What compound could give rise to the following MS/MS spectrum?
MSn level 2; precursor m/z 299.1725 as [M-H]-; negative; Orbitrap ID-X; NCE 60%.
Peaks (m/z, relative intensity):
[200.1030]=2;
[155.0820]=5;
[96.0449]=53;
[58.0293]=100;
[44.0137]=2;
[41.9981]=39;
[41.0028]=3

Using [M-H]-, the arithmetic 299.1725 + 1.0073 gives 300.1798 Da for M.
Of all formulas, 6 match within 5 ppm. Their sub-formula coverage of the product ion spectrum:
C13H24N4O4 +0.1 ppm, 99%
C11H26F2N4OS +0.8 ppm, 71%
C8H25ClN8O2 +2.9 ppm, 53%
C10H25FN4O5 -3.7 ppm, 50%
C14H20N8 -4.4 ppm, 0%
C11H26F2N4OS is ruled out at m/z 155.0820, a fragment that C13H24N4O4 explains as C7H11N2O2-.
Fragment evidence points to C13H24N4O4; deviation +0.1 ppm, 4 rings plus double bonds.
Formulas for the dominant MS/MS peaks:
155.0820 C7H11N2O2-, loss of C6H12N2O2
96.0449 C5H6NO-, loss of C8H17N3O3
58.0293 C2H4NO-, loss of C11H19N3O3
41.9981 CNO-, loss of C12H23N3O3; cyanate
Fragments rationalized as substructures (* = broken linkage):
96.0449 *N1CCCC(*)(O)C1
It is 1-{2-[(butylcarbamoyl)amino]-2-oxoethyl}-3-hydroxypiperidine-3-carboxamide, C13H24N4O4; SMILES string CCCCNC(=O)NC(=O)CN1CCCC(O)(C(N)=O)C1.
